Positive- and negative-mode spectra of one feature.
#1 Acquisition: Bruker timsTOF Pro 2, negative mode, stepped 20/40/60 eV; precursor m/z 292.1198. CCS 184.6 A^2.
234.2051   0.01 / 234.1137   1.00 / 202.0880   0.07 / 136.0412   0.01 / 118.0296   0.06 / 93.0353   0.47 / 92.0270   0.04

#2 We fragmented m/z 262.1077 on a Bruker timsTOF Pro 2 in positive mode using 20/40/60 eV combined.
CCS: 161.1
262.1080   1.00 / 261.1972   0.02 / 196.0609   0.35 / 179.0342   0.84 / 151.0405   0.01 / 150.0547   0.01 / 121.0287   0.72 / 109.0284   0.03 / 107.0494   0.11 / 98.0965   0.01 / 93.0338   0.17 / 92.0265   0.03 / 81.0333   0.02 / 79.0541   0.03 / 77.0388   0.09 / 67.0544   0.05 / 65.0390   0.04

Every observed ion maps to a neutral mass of 293.1271 from 292.1198 as [M-H]-; 293.1266 from 262.1077 as [M+H-CH3OH]+.
Formula: C15H19NO5
Fragments: from the [M-H]- precursor, 234.1137 C13H16NO3-, 202.0880 C12H12NO2-, 118.0296 C7H4NO-, 93.0353 C6H5O-, 92.0270 C6H4O-
Smiles: COC1CCCC1NC(=O)c1ccc(OCC(=O)O)cc1
Name: rac-2-(4-{[(1R,2R)-2-methoxycyclopentyl]carbamoyl}phenoxy)acetic acid
